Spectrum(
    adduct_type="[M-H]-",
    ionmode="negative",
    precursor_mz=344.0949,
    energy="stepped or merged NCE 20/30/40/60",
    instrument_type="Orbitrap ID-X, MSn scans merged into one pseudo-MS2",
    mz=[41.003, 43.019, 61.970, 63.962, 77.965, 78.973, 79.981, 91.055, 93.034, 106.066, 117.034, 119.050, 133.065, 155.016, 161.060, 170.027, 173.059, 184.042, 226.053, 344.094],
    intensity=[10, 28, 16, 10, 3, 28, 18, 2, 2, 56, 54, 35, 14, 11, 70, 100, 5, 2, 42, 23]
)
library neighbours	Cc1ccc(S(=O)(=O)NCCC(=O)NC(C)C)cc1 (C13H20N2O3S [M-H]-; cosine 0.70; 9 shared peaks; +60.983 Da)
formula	C18H19NO4S
smiles	o1c(C(O)CCNS(=O)(=O)c2cccc(C)c2)cc2ccccc12
